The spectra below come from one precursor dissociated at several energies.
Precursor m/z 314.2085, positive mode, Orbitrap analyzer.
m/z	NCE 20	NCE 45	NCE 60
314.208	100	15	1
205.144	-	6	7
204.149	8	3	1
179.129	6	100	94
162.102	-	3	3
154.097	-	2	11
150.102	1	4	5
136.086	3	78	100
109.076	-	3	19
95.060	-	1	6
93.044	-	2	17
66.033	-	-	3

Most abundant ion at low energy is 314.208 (C16H24N7+); at high energy it is 136.086 (C7H10N3+).
Q: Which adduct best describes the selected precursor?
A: [M+H]+
Q: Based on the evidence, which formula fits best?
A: C16H23N7
Q: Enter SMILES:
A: Cc1cc(N(C)C)nc(N2CCN(c3nccnc3C)CC2)n1
